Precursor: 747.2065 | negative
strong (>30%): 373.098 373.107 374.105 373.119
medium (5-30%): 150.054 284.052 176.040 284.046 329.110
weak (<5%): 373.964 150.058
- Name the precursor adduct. [2M-H]-
- Suggest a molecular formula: C19H16F2N2O4
- Precursor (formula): C38H31F4N4O8-
- List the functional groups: carboxylic acid; amide; lactam; benzene ring; aryl fluoride
- 2D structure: O=C(O)c1ccc(CNC(=O)C2CCN(c3ccc(F)c(F)c3)C2=O)cc1
- Instrument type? Bruker timsTOF Pro 2
- CE: 40 eV
- CCS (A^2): 257.1
